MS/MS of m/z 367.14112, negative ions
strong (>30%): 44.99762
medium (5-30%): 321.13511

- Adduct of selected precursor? [M+HCOO]-
- Candidate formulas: C18H18N4O2 (-0.2 ppm), C18H26OS2 (+1.3 ppm), C15H27FO2S2 (-2.3 ppm), C11H15FN10O (+4.6 ppm), C7H21ClF2N8O2 (-4.6 ppm); 21 CHNOPSFCl formulas within 5 ppm
- Formula: C18H18N4O2
- Structure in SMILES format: COc1ccc(C(=O)NCc2cncc(-c3cnn(C)c3)c2)cc1
- Instrument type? Orbitrap ID-X
- Which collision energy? NCE 20
